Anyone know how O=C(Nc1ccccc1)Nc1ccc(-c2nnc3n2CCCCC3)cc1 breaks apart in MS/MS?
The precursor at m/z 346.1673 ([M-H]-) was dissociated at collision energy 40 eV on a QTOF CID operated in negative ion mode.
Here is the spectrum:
tall [over 30%]:
117.046 [C7H5N2-],227.131 [C13H15N4-]
medium [5 to 30%]:
92.051 [C6H6N-],199.124
short [up to 5%]:
131.073,171.092
CCS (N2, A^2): 197.9
